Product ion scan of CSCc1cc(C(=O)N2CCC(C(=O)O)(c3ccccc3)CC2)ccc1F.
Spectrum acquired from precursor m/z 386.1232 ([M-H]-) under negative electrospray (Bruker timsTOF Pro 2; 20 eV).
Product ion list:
342.135 8 C20H21FNOS-
322.128 11
296.147 7 C19H19FNO-
294.131 100 C19H17FNO-
190.068 5 C11H9FNO-
176.052 18 C10H7FNO-
CCS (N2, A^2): 197.6
